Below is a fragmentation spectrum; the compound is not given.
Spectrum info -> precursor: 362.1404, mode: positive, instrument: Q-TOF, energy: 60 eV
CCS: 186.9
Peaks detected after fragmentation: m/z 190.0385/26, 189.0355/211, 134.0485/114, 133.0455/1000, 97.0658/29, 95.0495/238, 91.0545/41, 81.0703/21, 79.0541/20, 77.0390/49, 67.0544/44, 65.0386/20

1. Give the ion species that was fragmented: [M+H]+
2. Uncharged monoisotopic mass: 361.1326
3. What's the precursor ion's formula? C19H21FNO5+
4. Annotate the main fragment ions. 189.0355 C11H6FO2+; 133.0455 C9H6F+; 95.0495 C6H7O+; 91.0545 C7H7+; 77.0390 C6H5+; 67.0544 C5H7+
5. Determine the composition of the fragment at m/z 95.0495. C6H7O+
6. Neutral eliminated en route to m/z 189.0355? C8H15NO3
7. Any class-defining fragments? 77.0390 = phenyl
8. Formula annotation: C19H20FNO5
9. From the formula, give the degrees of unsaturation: 10
10. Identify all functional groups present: carboxylic acid; amide; benzene ring; furan; aryl fluoride
11. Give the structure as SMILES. O=C(NCC(C(=O)O)C1CCOCC1)c1ccc(-c2ccc(F)cc2)o1
